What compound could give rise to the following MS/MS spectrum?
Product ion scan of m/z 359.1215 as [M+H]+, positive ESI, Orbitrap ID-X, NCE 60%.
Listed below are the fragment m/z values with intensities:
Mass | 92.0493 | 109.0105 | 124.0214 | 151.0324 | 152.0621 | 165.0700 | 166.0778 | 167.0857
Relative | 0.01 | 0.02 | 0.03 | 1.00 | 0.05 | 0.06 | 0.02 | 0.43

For [M+H]+ the neutral molecule weighs 359.1215 - 1.0073 = 358.1142.
Within 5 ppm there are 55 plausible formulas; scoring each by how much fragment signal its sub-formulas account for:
C22H18N2OS +0.7 ppm, 100%
C9H17F3N8O2S -1.4 ppm, 100%
C12H16F2N8OS +1.8 ppm, 100%
C19H19FN2O2S -2.5 ppm, 100%
C10H21F2N6O2PS -2.8 ppm, 100%
Fragment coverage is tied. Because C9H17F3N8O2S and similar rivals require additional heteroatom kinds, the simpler C22H18N2OS is chosen (+0.7 ppm; RDBE 15).
Candidate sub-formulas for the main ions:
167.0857 C13H11+, loss of C9H8N2OS
165.0700 C13H9+, loss of C9H10N2OS
151.0324 C7H7N2S+, loss of C15H12O
Annotation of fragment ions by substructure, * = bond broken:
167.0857 *C(c1ccccc1)c1ccccc1
165.0700 *C(c1ccccc1)c1ccccc1
151.0324 *Nc1nc2ccccc2s1
Taken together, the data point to IGS-1.76 (C22H18N2OS; O=C(CC(c1ccccc1)c1ccccc1)Nc1nc2ccccc2s1).
Compound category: Diphenylmethanes
